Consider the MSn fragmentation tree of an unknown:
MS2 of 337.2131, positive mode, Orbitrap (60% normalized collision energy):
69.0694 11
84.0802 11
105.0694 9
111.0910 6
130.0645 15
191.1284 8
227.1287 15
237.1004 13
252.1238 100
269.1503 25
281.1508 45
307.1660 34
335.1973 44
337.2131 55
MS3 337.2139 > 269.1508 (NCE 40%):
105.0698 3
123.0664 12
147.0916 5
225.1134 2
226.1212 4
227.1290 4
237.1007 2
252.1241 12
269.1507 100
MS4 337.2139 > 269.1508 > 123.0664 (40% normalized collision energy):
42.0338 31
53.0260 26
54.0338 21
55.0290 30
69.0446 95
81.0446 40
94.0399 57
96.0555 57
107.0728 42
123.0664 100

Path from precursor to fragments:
C19H25N6+ -(C5H8)-> C14H17N6+
Identify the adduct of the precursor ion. [M+H]+. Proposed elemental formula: C19H24N6. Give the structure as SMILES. c1(Nc2nc(N3CCCCC3)nc3c2cnn3C)ccc(C)cc1C.
